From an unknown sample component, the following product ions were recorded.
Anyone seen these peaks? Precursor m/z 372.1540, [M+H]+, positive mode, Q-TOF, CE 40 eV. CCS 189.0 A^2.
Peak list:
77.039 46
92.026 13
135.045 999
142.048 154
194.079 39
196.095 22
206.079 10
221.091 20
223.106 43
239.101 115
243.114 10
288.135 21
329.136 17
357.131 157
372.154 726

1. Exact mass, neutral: 371.1457
2. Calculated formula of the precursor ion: C17H21F3N3O3+
3. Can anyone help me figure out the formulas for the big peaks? 357.131 C16H18F3N3O3+, 142.048 C4H7F3NO+, 77.039 C3H6FO+
4. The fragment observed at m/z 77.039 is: C3H6FO+
5. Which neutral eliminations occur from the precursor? CH3 (a methyl radical) to 357.131
6. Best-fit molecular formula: C17H20F3N3O3
7. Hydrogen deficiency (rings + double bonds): 8
8. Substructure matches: alcohol; methoxy; tertiary amine; benzene ring; piperidine; trifluoromethyl
9. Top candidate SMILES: C1CN(CC(O)C(F)(F)F)CCC1c1noc(-c2ccccc2OC)n1
